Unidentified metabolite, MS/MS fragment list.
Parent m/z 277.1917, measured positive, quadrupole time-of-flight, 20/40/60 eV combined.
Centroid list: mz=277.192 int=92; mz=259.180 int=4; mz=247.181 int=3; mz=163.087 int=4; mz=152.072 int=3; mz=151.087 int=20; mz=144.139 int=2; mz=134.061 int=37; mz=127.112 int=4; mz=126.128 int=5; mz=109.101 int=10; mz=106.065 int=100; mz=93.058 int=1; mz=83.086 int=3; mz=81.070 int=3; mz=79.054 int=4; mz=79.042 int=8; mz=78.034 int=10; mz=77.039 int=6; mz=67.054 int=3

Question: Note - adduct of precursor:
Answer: [M+H]+
Question: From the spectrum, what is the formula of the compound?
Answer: C16H24N2O2
Question: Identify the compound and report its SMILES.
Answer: CC(C(=O)NCC1CCOC1C(C)C)c1cccnc1
